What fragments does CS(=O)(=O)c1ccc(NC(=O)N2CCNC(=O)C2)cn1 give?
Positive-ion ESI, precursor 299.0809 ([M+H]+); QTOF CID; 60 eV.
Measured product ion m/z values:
High:
80.037 [C4H4N2+] / 91.030 [C5H3N2+] / 108.032 [C5H4N2O+] / 119.024 [C6H3N2O+]
Mid:
76.018 [C5H2N+] / 136.027 / 137.034
Low:
75.011 [C5HN+] / 99.056 [C4H7N2O+] / 199.018 [C7H7N2O3S+]
